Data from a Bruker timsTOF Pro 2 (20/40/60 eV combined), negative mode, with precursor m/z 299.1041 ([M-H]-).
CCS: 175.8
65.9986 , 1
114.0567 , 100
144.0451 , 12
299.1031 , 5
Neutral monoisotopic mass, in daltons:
300.1110
Formulas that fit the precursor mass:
C16H16N2O4 (+1.2 ppm), C9H22ClN4O3P (-1.4 ppm), C8H20N4O6S (+3.4 ppm), C14H13FN6O (-7.0 ppm); 42 CHNOPSFCl formulas within 10 ppm
Formula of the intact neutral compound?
C16H16N2O4
Annotated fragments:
144.0451 C9H6NO-; 114.0567 C5H8NO2-
Structure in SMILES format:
O=C(O)C1CCCN1C(=O)Cc1cc(-c2ccccc2)on1
